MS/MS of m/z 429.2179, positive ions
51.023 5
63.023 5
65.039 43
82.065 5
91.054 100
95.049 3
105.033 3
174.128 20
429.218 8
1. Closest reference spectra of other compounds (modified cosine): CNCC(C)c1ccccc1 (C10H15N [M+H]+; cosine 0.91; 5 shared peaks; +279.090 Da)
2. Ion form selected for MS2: [M+H]+
3. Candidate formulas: C17H37N2O6PS (-0.9 ppm), C27H28N2O3 (+1.5 ppm), C25H25FN6 (-4.3 ppm); 61 CHNOPSFCl formulas within 5 ppm
4. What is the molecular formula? C27H28N2O3
5. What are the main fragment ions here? 174.128 C12H16N+, 91.054 C7H7+, 65.039 C5H5+
6. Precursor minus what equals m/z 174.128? C15H13NO3
7. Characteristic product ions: 105.033 = benzoyl, 91.054 = benzyl/tropylium
8. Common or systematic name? AdipoRon
9. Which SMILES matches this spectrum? c1ccccc1CN1CCC(NC(=O)COc2ccc(C(=O)c3ccccc3)cc2)CC1
10. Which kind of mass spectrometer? Orbitrap ID-X, MSn scans merged into one pseudo-MS2
11. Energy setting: NCE 20/40/45/60 merged
